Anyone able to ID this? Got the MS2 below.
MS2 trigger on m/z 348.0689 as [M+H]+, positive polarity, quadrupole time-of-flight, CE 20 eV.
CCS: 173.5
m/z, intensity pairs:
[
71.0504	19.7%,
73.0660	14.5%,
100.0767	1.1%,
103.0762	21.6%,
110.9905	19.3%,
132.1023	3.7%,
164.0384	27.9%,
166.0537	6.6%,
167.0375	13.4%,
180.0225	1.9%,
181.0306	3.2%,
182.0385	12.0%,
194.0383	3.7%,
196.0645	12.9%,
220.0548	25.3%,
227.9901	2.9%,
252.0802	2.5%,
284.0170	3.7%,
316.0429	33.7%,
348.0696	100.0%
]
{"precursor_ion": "C12H18N3O5S2+", "formula": "C12H17N3O5S2", "groups": "methoxy; sulfonamide; thiophene", "smiles": "COCC(COC)S(=O)(=O)NCc1noc(-c2cccs2)n1"}
